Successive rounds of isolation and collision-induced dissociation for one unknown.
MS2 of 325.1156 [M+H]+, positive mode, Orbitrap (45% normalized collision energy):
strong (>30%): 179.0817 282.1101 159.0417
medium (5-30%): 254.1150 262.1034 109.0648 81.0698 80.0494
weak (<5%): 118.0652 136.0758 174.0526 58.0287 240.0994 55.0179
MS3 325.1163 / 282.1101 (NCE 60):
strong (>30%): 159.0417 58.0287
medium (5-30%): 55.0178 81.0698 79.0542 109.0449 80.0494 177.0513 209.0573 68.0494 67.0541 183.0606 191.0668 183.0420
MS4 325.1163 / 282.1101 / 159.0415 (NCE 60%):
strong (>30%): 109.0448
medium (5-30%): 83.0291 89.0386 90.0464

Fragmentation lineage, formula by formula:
C16H16F3N2O2+, minus CHNO gives C15H15F3NO+, minus C7H9NO gives C8H6F3+
Write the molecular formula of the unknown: C16H15F3N2O2. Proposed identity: 1-methyl-4-[3-(trifluoromethyl)phenyl]-4,6,7,8-tetrahydroquinazoline-2,5(1H,3H)-dione. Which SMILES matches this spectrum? CN1C(=O)NC(c2cccc(C(F)(F)F)c2)C2=C1CCCC2=O.
